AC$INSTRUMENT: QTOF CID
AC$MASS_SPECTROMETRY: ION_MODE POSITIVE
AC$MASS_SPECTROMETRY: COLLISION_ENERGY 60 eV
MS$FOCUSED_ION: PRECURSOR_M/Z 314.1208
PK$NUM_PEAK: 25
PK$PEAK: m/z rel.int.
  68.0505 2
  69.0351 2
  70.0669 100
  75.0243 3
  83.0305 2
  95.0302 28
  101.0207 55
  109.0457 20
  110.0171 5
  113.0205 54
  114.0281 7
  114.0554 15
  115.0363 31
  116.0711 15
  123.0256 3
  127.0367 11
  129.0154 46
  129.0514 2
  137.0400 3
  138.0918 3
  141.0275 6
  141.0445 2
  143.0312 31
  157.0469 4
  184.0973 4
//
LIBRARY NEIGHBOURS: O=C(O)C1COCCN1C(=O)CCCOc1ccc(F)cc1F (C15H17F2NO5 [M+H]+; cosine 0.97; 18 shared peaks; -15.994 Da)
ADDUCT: [M+H]+
CANDIDATE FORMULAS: C9H21FN5O2PS (-0.8 ppm), C15H17F2NO4 (+3.1 ppm), C13H22F3NS2 (-3.4 ppm), C10H15F4N5O2 (-8.5 ppm), C13H17ClFN5O (+9.4 ppm); 41 CHNOPSFCl formulas within 10 ppm
FORMULA: C15H17F2NO4
SMILES: O=C(O)C1CCCN1C(=O)CCCOc1ccc(F)cc1F
NAME: (2R)-1-[4-(2,4-difluorophenoxy)butanoyl]pyrrolidine-2-carboxylic acid
